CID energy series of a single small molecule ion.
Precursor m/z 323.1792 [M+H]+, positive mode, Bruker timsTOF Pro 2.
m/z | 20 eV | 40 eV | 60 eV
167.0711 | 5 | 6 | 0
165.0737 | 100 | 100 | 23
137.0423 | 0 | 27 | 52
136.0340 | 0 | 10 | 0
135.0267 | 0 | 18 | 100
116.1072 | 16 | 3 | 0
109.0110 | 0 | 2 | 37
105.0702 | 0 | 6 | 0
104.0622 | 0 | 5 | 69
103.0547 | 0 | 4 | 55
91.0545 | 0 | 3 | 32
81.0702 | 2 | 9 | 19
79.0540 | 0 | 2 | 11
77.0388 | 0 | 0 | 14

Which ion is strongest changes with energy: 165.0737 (C10H13S+) at the low end, 135.0267 (C8H7S+) at the high end.
FRAGMENTS: 165.0737 C10H13S+; 137.0423 C8H9S+; 136.0340 C8H8S+; 135.0267 C8H7S+; 116.1072 C6H14NO+; 109.0110 C6H5S+; 104.0622 C8H8+; 103.0547 C8H7+
FORMULA: C17H26N2O2S
SMILES: CCSc1ccc(C(C)NC(=O)NCC2CCC(O)C2)cc1
